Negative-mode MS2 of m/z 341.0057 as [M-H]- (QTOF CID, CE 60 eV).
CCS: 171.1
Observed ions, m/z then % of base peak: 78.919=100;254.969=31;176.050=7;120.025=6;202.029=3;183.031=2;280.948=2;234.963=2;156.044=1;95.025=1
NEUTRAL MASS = 342.0128
DIAGNOSTIC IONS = 78.919 = bromide
FORMULA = C12H12BrFN4O2
SMILES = COC(C)C(=O)Nc1nc(-c2ccc(Br)cc2F)n[nH]1
NAME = N-[3-(4-bromo-2-fluorophenyl)-1H-1,2,4-triazol-5-yl]-2-methoxypropanamide
